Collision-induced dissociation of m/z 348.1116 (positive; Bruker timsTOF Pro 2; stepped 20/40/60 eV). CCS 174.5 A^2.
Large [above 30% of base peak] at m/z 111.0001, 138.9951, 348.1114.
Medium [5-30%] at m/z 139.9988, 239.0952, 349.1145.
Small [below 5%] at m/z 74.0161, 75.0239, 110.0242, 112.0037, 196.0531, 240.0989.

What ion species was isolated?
[M+H]+
Uncharged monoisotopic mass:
347.1037
Which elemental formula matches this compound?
C17H18ClN3O3
Looking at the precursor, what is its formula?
C17H19ClN3O3+
Assigned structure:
c1cc(C(=O)N2CCCN(C(=O)Cc3ccon3)CC2)ccc1Cl
Library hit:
1-[4-(4-chlorobenzoyl)-1,4-diazepan-1-yl]-2-(1,2-oxazol-3-yl)ethan-1-one
